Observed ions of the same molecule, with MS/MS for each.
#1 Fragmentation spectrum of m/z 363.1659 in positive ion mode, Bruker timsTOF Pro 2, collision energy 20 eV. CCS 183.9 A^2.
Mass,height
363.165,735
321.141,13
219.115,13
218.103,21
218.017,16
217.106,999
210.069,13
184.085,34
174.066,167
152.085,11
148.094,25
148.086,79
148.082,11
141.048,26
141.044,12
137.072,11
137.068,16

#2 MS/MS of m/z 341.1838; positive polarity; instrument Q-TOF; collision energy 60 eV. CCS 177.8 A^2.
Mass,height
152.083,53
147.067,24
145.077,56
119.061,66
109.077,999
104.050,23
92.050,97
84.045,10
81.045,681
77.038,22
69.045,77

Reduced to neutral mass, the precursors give 340.1767 from 363.1659 as [M+Na]+, 340.1765 from 341.1838 as [M+H]+.
Neutral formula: C16H20N8O. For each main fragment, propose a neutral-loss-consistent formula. from the [M+Na]+ precursor, 217.106 C9H14N4NaO+. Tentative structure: CC(NC(=O)NCCCn1cccn1)c1nnnn1-c1ccccc1.
